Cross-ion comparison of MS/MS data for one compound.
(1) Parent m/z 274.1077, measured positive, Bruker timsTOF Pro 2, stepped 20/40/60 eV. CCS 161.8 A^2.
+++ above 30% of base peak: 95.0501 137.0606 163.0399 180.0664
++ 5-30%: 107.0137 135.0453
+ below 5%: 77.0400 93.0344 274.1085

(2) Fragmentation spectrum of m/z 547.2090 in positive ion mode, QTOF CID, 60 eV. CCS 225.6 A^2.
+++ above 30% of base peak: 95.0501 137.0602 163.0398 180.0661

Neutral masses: 273.1004 from 274.1077 as [M+H]+; 273.1009 from 547.2090 as [2M+H]+.
formula: C15H15NO4
fragments: from the [2M+H]+ precursor, 180.0661 C9H10NO3+, 163.0398 C9H7O3+, 137.0602 C8H9O2+, 95.0501 C6H7O+
smiles: O=C(NCCc1ccco1)c1ccc2c(c1)OCCO2
